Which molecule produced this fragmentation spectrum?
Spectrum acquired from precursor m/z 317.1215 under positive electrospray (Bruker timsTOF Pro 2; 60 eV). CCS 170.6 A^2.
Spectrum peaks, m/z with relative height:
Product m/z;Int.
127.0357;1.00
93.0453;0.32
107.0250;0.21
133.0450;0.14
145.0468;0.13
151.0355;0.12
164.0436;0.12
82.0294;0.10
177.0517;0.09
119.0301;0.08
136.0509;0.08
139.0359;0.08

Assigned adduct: [M+H]+. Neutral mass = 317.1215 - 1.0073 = 316.1142 Da.
Mass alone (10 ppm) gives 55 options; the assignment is C16H14F2N4O, error +2.1 ppm, RDBE 11.
Consistent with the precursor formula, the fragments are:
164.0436 C10H6F2+, loss of C6H9N4O
151.0355 C9H5F2+, loss of C7H10N4O
139.0359 C8H5F2+, loss of C8H10N4O
136.0509 C6H6N3O+, loss of C10H9F2N
133.0450 C9H6F+, loss of C7H9FN4O
127.0357 C7H5F2+, loss of C9H10N4O
Explained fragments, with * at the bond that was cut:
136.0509 *c1ncnc2onc(C)c12
127.0357 *C(*)c1c(F)cccc1F
Our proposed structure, Cc1noc2ncnc(N3CCC(c4c(F)cccc4F)C3)c12, matches the formula C16H14F2N4O.
